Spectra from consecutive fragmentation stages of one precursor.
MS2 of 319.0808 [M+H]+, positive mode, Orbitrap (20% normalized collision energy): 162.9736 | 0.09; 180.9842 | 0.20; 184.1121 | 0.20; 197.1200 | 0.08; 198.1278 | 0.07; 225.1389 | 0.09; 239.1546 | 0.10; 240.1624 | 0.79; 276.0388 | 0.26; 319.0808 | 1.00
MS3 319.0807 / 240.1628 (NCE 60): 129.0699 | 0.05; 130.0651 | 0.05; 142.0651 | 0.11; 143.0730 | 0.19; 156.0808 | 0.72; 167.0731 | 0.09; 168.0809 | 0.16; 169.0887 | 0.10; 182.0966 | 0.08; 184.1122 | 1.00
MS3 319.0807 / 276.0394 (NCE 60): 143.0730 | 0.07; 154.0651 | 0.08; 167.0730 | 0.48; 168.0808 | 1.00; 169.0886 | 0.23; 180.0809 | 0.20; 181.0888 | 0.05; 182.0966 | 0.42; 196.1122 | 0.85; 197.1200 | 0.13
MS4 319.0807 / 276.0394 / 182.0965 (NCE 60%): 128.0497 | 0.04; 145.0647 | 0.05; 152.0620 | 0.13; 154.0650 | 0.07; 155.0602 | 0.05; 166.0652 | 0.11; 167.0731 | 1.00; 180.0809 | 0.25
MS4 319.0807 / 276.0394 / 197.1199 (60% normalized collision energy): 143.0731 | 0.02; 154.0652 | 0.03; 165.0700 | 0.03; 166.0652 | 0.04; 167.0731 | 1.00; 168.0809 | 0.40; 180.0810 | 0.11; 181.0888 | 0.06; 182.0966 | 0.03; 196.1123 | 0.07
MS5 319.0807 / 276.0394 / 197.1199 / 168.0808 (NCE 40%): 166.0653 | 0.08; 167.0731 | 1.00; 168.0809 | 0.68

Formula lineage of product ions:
C16H20BrN2+, minus Br gives C16H20N2+
C16H20BrN2+, minus C2H5N gives C14H15BrN+, minus CH3Br gives C13H12N+
C16H20BrN2+, minus C2H5N gives C14H15BrN+, minus Br gives C14H15N+, minus C2H5 gives C12H10N+
formula	C16H19BrN2
smiles	CCN1CCn2c3c(c4cc(Br)ccc42)CCCC31
name	Antidepressant agent 1
